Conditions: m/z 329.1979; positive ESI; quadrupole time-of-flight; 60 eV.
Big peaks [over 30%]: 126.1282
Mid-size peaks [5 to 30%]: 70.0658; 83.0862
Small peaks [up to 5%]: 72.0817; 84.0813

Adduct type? [M+H]+. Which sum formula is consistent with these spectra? C18H24N4O2. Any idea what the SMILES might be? CC(=O)Nc1ccc(-c2noc(C(C)N3C(C)CCC3C)n2)cc1.
